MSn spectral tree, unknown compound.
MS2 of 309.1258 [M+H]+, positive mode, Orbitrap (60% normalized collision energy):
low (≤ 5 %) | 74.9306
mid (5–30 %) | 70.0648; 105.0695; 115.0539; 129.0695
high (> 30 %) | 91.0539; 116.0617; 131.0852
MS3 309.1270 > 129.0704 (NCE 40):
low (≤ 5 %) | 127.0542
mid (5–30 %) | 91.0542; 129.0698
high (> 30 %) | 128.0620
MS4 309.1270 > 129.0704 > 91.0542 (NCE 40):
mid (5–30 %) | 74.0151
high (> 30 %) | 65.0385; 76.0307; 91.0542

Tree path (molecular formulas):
C15H21N2O3S+ -(C5H12N2O3S)-> C10H9+ -(C3H2)-> C7H7+
Q: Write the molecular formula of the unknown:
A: C15H20N2O3S
Q: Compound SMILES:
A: Cc1cccc(C2(C(=O)N3CCC(S(N)(=O)=O)C3)CC2)c1
